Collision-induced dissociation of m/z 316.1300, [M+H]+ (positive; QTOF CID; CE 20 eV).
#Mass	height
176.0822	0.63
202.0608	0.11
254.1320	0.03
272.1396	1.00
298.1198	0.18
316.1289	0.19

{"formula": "C16H17N3O4", "smiles": "CC1(C)CC1(C(=O)O)C(=O)Nc1cccc(-n2cc[nH]c2=O)c1"}
